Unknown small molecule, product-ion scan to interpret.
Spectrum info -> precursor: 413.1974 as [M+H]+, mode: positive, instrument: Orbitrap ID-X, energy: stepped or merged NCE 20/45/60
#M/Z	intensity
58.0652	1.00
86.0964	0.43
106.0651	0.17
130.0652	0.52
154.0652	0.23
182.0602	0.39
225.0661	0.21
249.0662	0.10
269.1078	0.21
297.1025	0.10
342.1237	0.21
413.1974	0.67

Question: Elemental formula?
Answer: C25H24N4O2
Question: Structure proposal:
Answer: CN(C)CCCn1cc(C2=C(c3c[nH]c4ccccc34)C(=O)NC2=O)c2ccccc21
Question: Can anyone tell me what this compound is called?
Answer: bisindolylmaleimide i
